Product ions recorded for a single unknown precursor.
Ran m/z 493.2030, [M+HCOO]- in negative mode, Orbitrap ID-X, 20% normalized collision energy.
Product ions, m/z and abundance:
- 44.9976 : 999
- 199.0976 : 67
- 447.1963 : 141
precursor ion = C25H29N6O3S-
fragments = 447.1963 C24H27N6OS-
formula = C24H28N6OS
name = 1-(4-PHENYLPIPERAZIN-1-YL)-2-{2-[2-(THIOMORPHOLIN-4-YL)PYRIDIN-4-YL]-1H-IMIDAZOL-1-YL}ETHAN-1-ONE
smiles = O=C(Cn1ccnc1-c1ccnc(N2CCSCC2)c1)N1CCN(c2ccccc2)CC1
